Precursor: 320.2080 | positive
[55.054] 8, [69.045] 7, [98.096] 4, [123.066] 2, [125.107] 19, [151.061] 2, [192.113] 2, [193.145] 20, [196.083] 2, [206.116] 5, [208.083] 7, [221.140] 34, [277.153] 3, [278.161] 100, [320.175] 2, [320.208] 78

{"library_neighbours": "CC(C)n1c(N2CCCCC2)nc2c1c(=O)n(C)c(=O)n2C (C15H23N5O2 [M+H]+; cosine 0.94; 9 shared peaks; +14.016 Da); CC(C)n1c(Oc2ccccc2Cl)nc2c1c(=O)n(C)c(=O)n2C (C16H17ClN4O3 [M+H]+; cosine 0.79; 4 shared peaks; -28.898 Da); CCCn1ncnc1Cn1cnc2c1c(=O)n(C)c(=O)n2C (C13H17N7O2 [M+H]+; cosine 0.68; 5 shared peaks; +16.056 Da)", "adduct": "[M+H]+", "formula": "C16H25N5O2", "precursor_ion": "C16H26N5O2+", "fragments": "278.161 C13H20N5O2+; 208.083 C8H10N5O2+; 98.096 C6H12N+; 55.054 C4H7+", "rdbe": "7", "smiles": "CCCn1c(N2CCCCCC2)nc2c1c(=O)n(C)c(=O)n2C", "instrument": "Orbitrap ID-X, MSn scans merged into one pseudo-MS2", "collision_energy": "merged NCE 20/40/45/60"}
